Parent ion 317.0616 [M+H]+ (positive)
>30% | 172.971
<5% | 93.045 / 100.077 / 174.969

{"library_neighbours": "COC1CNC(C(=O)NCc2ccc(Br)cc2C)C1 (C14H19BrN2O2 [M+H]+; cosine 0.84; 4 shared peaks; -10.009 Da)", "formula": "C11H17BrN4O2", "fragments": "172.971 C5H6BrN2+", "rdbe": "5", "smiles": "COC1CC(C(N)=O)N(Cc2c(Br)cnn2C)C1", "instrument": "Bruker timsTOF Pro 2", "collision_energy": "40 eV", "ccs": "158.2"}
